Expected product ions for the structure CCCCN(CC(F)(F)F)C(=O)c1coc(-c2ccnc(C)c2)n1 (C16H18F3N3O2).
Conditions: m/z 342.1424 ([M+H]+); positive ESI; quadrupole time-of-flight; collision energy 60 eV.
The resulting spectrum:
    93.058 ... 100 C6H7N+
    119.061 ... 47 C7H7N2+
    92.050 ... 12
    133.077 ... 12 C8H9N2+
    174.067 ... 8
    147.056 ... 8
    149.071 ... 7 C8H9N2O+
    160.064 ... 6
    132.068 ... 4 C8H8N2+
    131.061 ... 3
    118.053 ... 3 C7H6N2+
    286.082 ... 3 C12H11F3N3O2+
CCS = 184.3
